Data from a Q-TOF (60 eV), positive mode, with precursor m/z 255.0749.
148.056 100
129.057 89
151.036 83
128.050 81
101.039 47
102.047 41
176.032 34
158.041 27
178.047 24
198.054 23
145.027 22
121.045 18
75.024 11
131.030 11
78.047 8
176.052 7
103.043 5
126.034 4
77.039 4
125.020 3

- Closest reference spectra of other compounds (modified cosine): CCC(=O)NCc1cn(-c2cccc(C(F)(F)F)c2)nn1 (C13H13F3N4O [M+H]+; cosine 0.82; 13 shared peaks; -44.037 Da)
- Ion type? [M+H]+
- Exact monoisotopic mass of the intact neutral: 254.0667
- Which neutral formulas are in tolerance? C7H7FN8O2 (+0.1 ppm), C9H19ClN2S2 (-0.8 ppm), C12H9F3N2O (+3.6 ppm); 27 CHNOPSFCl formulas within 10 ppm
- Provide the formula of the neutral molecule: C12H9F3N2O
- For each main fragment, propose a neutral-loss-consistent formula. 198.054 C10H7F3N+, 158.041 C10H5FN+, 129.057 C9H7N+
- Functional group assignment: amide; benzene ring; pyridine; trifluoromethyl
- Name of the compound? N-methyl-4-(trifluoromethyl)quinoline-3-carboxamide
- Can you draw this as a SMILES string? O=C(NC)c1cnc2ccccc2c1C(F)(F)F
